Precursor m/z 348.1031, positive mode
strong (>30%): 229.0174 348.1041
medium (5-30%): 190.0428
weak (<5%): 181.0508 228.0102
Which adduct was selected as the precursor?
[M+Na]+
Assigned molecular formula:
C19H19NO2S
Structure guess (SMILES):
Cc1cc(C)cc(CS(=O)Cc2coc(-c3ccccc3)n2)c1
Which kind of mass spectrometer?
Bruker timsTOF Pro 2
Collision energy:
20/40/60 eV combined
Collision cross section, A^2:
179.2
